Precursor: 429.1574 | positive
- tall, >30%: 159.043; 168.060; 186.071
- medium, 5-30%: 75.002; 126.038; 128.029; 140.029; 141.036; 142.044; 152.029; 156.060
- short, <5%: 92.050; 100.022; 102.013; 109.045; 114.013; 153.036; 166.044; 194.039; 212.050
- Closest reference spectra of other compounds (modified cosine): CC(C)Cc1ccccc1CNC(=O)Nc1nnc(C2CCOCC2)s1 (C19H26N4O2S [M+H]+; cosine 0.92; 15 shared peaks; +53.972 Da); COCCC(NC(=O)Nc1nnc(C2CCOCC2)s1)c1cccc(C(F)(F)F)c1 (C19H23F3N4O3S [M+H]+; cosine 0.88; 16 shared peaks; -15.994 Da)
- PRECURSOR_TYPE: [M+H]+
- Neutral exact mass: 428.1494
- What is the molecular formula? C19H23F3N4O2S
- Precursor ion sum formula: C19H24F3N4O2S+
- Give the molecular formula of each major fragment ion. 159.043 C8H6F3+
- Structural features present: urea, benzene ring, trifluoromethyl
- Annotation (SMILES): CCCC(NC(=O)Nc1nnc(C2CCOCC2)s1)c1cccc(C(F)(F)F)c1
- MS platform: Bruker timsTOF Pro 2
- Collision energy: 60 eV
- Collision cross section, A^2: 204.4
